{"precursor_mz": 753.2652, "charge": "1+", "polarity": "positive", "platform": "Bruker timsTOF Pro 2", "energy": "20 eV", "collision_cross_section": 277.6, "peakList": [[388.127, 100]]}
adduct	[2M+Na]+
formula	C20H19N3O4
